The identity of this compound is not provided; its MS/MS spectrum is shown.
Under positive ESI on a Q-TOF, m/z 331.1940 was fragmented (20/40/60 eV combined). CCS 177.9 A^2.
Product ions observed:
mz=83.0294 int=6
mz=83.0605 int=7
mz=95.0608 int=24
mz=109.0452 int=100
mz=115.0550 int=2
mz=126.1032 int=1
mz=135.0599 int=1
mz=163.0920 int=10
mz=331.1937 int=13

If [M+H]+ is correct, the neutral compound is 331.1940 - 1.0073 = 330.1867 Da.
Elemental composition C18H23FN4O (+3.4 ppm, RDBE 9), picked from 27 formulas within 10 ppm.
Assign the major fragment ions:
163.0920 C11H12F+, loss of C7H12N4O
109.0452 C7H6F+, loss of C11H18N4O; fluorobenzyl
95.0608 C5H7N2+, loss of C13H17FN2O
83.0605 C4H7N2+, loss of C14H17FN2O
Parts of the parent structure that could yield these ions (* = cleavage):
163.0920 *C(c1ccc(F)cc1)C1CCC1
109.0452 *C(*)c1ccc(F)cc1
95.0608 *Cc1cnn(C)c1
83.0605 *c1cnn(C)c1
Answer: C18H23FN4O, CN(Cc1cnn(C)c1)C(=O)NC(c1ccc(F)cc1)C1CCC1
